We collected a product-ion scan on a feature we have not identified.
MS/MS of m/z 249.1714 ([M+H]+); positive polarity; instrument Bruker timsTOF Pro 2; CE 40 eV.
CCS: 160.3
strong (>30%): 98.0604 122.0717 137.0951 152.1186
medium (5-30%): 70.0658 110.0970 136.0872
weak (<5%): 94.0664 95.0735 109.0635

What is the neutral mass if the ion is [M+H]+? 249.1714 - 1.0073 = 248.1641 Da.
Q: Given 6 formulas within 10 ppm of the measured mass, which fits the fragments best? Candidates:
C13H20N4O +1.7 ppm, 100%
C10H21FN4O2 -2.9 ppm, 46%
C11H25N2O2P -5.0 ppm, 81%
best_formula=C13H20N4O ppm_error=+1.7 rdbe=6
Identify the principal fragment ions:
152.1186 C8H14N3+, loss of C5H7NO
136.0872 C7H10N3+, loss of C6H11NO
122.0717 C6H8N3+, loss of C7H13NO
98.0604 C5H8NO+, loss of C8H13N3
70.0658 C4H8N+, loss of C9H13N3O; pyrrolinium (proline/pyrrolidine immonium)
It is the C13H20N4O compound drawn as CN1CC(Nc2nccc(C(C)(C)C)n2)CC1=O.
